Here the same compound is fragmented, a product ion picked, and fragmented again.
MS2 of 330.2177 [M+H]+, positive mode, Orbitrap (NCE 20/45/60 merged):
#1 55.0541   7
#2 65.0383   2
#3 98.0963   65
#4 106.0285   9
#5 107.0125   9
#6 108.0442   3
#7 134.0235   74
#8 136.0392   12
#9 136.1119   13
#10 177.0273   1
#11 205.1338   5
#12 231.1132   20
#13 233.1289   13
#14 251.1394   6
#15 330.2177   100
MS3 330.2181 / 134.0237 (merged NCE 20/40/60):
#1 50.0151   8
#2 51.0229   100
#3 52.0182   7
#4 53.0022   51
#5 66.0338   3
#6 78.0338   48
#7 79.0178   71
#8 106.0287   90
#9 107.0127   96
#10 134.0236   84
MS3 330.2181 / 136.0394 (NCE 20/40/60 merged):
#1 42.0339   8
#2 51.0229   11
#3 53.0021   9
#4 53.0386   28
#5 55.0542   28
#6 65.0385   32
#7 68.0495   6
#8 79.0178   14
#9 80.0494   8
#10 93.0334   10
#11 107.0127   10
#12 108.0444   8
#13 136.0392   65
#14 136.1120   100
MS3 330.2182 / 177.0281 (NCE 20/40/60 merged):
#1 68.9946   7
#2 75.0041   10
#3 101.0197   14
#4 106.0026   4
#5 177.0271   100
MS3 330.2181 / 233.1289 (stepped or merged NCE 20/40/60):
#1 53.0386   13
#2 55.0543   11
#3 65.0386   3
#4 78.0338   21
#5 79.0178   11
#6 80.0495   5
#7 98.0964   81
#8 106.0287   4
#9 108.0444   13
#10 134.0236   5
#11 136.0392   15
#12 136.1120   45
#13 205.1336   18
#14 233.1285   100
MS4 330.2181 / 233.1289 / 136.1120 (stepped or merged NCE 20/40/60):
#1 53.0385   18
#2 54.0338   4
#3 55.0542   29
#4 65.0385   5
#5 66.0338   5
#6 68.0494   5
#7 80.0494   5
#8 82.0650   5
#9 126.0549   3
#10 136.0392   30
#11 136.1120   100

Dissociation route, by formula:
C19H28N3O2+, minus C12H24N2 gives C7H4NO2+
C19H28N3O2+, minus C12H22N2 gives C7H6NO2+
C19H28N3O2+, minus C6H11N gives C13H17N2O2+
Formula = C19H27N3O2
Smiles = O=C(c1cncc(C(=O)N2CCCCCC2)c1)N1CCCCCC1
